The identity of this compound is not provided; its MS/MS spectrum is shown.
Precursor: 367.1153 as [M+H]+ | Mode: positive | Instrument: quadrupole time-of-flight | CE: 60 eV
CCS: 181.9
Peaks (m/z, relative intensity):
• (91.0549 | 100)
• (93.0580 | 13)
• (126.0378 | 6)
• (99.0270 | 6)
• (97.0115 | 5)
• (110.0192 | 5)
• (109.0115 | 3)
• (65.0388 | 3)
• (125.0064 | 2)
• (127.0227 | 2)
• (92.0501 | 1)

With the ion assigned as [M+H]+, the free molecule has mass 367.1153 - 1.0073 = 366.1080.
128 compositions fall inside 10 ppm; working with C17H22N2O3S2 (+2.3 ppm; RDBE 8).
Annotated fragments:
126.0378 C6H8NS+, loss of C11H15NO3S
99.0270 C5H7S+, loss of C12H16N2O3S
97.0115 C5H5S+, loss of C12H18N2O3S
93.0580 C6H7N+, loss of C11H16NO3S2
91.0549 C7H7+, loss of C10H16N2O3S2; benzyl/tropylium
Give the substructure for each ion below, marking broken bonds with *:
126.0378 *NCCc1ccc(*)s1
99.0270 *Cc1ccc(*)s1
97.0115 *Cc1ccc(*)s1
91.0549 *C(*)c1ccccc1
Structure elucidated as c1ccccc1C(CCC)C(=O)NCCc1ccc(S(N)(=O)=O)s1; its formula is C17H22N2O3S2.
